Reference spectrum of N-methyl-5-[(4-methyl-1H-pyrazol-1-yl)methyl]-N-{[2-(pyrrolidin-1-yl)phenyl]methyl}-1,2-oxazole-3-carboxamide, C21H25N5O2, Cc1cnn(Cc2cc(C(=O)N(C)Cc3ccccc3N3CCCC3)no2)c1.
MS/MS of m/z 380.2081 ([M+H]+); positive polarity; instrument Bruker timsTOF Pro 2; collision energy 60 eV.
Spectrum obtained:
m/z | norm. int. | label
---: | ---: | ---:
91.0546 | 37 | C7H7+
117.0577 | 11 | C8H7N+
118.0655 | 51 | C8H8N+
130.0656 | 7 | C9H8N+
158.0971 | 14 | C11H12N+
160.1127 | 100 | C11H14N+
Ion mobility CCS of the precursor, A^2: 197.0
